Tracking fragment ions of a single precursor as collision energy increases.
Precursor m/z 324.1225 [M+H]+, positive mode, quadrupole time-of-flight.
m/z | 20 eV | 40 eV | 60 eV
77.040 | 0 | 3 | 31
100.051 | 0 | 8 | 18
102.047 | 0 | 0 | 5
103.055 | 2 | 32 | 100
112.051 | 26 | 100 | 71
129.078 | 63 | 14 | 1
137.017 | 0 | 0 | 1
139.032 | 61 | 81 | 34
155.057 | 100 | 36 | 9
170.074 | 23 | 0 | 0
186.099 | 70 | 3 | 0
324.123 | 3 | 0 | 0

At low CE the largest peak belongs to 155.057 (C5H7N4O2+); by high CE, 103.055 (C8H7+) is largest.
Q: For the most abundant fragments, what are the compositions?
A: 186.099 C6H12N5O2+, 170.074 C9H13ClN+, 155.057 C5H7N4O2+, 139.032 C8H8Cl+, 129.078 C4H9N4O+, 112.051 C4H6N3O+, 103.055 C8H7+, 100.051 C3H6N3O+
Q: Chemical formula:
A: C14H18ClN5O2
Q: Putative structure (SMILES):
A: CC(c1cccc(Cl)c1)N(C)C(=O)NCc1n[nH]c(=O)n1C
